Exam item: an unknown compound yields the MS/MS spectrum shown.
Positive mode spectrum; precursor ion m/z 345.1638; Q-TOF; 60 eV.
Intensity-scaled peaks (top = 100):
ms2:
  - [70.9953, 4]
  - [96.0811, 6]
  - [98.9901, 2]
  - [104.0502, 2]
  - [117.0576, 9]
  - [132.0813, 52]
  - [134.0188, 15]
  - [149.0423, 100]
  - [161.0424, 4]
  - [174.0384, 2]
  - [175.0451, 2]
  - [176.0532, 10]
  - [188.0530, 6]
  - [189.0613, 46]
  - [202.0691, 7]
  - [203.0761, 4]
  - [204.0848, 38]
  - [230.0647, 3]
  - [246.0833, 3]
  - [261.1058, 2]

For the [M+H]+ case the neutral comes to 345.1638 - 1.0073 = 344.1565 Da.
formula_candidates=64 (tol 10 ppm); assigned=C19H24N2O2S; error=+2.0 ppm; rdbe=9
Identify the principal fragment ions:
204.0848 C12H14NS+, loss of C7H11NO2
203.0761 C12H13NS+, loss of C7H12NO2
202.0691 C12H12NS+, loss of C7H13NO2
189.0613 C11H11NS+, loss of C8H14NO2
188.0530 C11H10NS+, loss of C8H15NO2
176.0532 C10H10NS+, loss of C9H15NO2
96.0811 C6H10N+, loss of C13H15NO2S
Each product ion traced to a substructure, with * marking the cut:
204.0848 *c1sc(-c2ccc(CC)cc2)nc1C
203.0761 *c1sc(-c2ccc(CC)cc2)nc1C
202.0691 *c1sc(-c2ccc(CC)cc2)nc1C
176.0532 *c1ccc(-c2nc(C)c(*)s2)cc1
Correct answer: CCc1ccc(-c2nc(C)c(C(=O)N(C)C3CCCC3O)s2)cc1 with formula C19H24N2O2S
